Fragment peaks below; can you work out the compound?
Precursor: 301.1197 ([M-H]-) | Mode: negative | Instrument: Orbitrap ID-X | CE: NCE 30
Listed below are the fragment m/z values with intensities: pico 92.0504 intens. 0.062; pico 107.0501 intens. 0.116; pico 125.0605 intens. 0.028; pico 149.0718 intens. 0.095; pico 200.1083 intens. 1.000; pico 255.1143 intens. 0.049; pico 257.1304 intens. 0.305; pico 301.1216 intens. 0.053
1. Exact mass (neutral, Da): 302.1267
2. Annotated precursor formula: C16H17N2O4-
3. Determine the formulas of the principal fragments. 257.1304 C15H17N2O2-; 200.1083 C13H14NO-; 149.0718 C8H9N2O-; 107.0501 C7H7O-; 92.0504 C6H6N-
4. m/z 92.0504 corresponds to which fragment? C6H6N-
5. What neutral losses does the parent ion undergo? CO2 (carbon dioxide) to 257.1304
6. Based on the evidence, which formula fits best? C16H18N2O4
7. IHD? 9
8. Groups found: carboxylic acid, amide, benzene ring
9. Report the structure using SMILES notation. O=C(O)CNC(=O)c1ccc(NC(=O)CC2C=CCC2)cc1
